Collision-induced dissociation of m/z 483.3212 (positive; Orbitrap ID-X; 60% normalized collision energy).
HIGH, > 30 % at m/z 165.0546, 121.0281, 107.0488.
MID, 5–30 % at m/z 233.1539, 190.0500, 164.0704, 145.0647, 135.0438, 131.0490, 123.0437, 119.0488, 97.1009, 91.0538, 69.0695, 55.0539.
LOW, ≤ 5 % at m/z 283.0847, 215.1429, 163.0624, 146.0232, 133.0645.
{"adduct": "[M]+", "formula": "C29H43N2O4+", "groups": "ester, amide, quaternary ammonium, benzene ring, long alkyl chain", "smiles": "C(CCCCCC)COc1ccccc1C(=O)Nc1ccc(C(=O)OCC[N+](C)(CC)CC)cc1", "name": "Otilonium"}
